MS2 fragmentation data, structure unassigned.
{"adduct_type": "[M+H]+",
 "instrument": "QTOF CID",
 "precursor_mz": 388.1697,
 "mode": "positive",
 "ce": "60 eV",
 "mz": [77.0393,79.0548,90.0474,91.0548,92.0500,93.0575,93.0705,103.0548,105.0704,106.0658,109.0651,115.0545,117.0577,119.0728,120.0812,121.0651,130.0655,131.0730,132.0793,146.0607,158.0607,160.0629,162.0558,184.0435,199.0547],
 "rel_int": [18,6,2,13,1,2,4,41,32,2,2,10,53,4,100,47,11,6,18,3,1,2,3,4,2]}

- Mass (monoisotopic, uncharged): 387.1617
- Formula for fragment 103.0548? C8H7+
- What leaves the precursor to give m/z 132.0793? C11H16N2O3S
- Any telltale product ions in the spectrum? 91.0548 = benzyl/tropylium; 77.0393 = phenyl
- Based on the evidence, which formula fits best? C20H25N3O3S
- Functional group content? sulfonamide; urea; benzene ring
- SMILES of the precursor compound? Cc1cc(S(N)(=O)=O)ccc1CNC(=O)N1CC(C)(C)C1c1ccccc1
